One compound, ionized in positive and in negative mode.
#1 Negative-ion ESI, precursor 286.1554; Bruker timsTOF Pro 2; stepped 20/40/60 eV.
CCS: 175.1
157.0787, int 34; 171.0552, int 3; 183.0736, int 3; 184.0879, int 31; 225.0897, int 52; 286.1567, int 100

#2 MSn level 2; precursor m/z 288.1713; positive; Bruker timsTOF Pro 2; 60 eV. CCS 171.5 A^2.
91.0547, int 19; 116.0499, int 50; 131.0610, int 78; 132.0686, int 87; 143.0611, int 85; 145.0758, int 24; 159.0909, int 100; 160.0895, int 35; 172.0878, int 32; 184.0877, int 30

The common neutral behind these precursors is 287.1627 from 286.1554 as [M-H]-, 287.1640 from 288.1713 as [M+H]+.
formula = C16H21N3O2
fragments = from the [M-H]- precursor, 184.0879 C11H10N3-, 157.0787 C10H9N2-
smiles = CCOC1CC(Nc2ncnc3c(C)cccc23)C1OC
